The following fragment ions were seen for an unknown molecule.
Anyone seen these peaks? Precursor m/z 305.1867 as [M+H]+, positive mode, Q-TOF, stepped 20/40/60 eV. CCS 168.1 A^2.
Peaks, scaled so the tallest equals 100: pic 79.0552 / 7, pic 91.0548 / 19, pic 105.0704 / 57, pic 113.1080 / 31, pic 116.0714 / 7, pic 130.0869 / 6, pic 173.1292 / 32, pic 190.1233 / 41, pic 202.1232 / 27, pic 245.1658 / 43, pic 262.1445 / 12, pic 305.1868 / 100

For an [M+H]+ ion, the uncharged species has mass 305.1867 - 1.0073 = 304.1794 Da.
Of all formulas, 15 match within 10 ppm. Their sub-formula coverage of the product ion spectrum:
C17H24N2O3 +2.4 ppm, 100%
C15H21FN6 -5.8 ppm, 65%
C11H25N6O2P +5.8 ppm, 100%
C10H21FN8O2 +7.5 ppm, 100%
Equal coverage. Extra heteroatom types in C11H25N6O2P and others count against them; C17H24N2O3 stands (+2.4 ppm, RDBE 7).
Peak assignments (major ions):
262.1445 C15H20NO3+, loss of C2H5N
245.1658 C15H21N2O+, loss of acetic acid (C2H4O2)
202.1232 C13H16NO+, loss of C4H9NO2
190.1233 C12H16NO+, loss of C5H9NO2
173.1292 C8H17N2O2+, loss of C9H8O
113.1080 C6H13N2+, loss of C11H12O3
105.0704 C8H9+, loss of C9H16N2O3
91.0548 C7H7+, loss of C10H18N2O3; benzyl/tropylium
79.0552 C6H7+, loss of C11H18N2O3
The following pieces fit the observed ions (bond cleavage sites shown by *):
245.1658 *CN1CCCN(C(=O)CCc2ccccc2)CC1
173.1292 *N1CCCN(CCC(=O)O)CC1
113.1080 *CN1CCCN(*)CC1
105.0704 *CCc1ccccc1
It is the C17H24N2O3 compound drawn as O=C(O)CCN1CCCN(C(=O)CCc2ccccc2)CC1.
